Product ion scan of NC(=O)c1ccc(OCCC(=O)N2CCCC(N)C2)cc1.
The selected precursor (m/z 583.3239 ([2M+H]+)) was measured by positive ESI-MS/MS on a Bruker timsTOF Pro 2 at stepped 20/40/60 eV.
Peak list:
strong (>30%): 292.166 [C15H22N3O3+] 275.140 [C15H19N2O3+]
medium (5-30%): 155.118 [C8H15N2O+] 84.081 [C5H10N+]
weak (<5%): 182.131
CCS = 222.1
